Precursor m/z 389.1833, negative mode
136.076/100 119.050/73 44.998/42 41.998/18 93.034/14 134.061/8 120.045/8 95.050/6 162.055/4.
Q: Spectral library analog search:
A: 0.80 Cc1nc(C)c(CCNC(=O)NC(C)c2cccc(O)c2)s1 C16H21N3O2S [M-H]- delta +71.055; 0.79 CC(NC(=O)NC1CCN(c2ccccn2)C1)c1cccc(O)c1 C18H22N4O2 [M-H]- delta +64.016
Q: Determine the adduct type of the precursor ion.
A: [M+HCOO]-
Q: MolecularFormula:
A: C18H24N4O3
Q: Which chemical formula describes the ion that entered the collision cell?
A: C19H25N4O5-
Q: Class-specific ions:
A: 41.998 = cyanate
Q: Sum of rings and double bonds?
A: 9
Q: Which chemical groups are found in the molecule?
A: phenol, urea, benzene ring, pyrazole
Q: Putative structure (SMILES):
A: Cc1c(C2OCCC2NC(=O)NC(C)c2cccc(O)c2)cnn1C
Q: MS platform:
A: Orbitrap ID-X
Q: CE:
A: 60% (normalized)
